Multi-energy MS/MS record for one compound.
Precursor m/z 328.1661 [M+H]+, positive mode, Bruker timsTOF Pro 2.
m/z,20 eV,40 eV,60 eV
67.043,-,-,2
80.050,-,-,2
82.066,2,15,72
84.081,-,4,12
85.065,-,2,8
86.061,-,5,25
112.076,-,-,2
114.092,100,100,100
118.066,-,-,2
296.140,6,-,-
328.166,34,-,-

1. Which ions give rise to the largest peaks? 114.092 C6H12NO+, 86.061 C4H8NO+, 84.081 C5H10N+, 82.066 C5H8N+
2. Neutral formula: C18H21N3O3
3. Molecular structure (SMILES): COC1CCN(Cc2nc(C(=O)N3Cc4ccccc4C3)co2)C1
